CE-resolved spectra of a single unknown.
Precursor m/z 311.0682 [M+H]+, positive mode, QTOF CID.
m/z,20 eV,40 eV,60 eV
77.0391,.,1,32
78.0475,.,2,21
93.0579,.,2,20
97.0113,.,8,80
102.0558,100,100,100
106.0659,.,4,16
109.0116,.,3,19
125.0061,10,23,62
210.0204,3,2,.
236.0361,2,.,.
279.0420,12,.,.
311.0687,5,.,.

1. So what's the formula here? C11H13F3N2O3S
2. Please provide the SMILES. COC(=O)NCCN=S(=O)(c1ccccc1)C(F)(F)F
